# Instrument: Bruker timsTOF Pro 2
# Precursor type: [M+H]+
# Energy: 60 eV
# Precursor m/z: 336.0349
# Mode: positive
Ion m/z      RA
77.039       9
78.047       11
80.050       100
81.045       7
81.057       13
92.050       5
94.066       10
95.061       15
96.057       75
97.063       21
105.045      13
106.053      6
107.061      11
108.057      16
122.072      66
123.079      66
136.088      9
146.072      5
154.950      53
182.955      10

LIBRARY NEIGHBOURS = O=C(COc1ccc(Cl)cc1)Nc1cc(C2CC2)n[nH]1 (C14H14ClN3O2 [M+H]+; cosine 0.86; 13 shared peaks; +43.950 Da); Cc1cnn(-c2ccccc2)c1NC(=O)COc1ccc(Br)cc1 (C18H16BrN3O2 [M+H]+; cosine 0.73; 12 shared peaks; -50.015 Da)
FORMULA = C14H14BrN3O2
PRECURSOR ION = C14H15BrN3O2+
RDBE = 9
SMILES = O=C(COc1ccc(Br)cc1)Nc1cc(C2CC2)n[nH]1
